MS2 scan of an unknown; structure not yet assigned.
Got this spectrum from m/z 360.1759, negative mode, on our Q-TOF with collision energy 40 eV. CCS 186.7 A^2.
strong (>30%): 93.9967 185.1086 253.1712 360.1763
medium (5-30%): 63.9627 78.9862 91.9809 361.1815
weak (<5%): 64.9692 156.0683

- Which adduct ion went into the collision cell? [M-H]-
- What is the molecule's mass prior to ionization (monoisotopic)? 361.1824
- Elemental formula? C19H27N3O2S
- How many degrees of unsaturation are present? 8
- Write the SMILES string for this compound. c1(CCC)ccc2nccc(N3CCCC(CNS(C)(=O)=O)C3)c2c1
